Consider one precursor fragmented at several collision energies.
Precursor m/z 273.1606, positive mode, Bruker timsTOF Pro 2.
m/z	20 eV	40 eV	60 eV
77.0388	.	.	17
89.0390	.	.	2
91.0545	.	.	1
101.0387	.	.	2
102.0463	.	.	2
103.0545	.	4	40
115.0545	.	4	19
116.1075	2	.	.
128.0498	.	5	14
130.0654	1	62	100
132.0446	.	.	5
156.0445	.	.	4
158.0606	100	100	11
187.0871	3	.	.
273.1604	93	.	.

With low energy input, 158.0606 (C10H8NO+) is the prominent product ion; with high energy input, 130.0654 (C9H8N+) is.
1. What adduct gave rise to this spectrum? [M+H]+
2. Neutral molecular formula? C16H20N2O2
3. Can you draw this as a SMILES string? Oc1nc2ccccc2cc1CNCCC1CCCO1
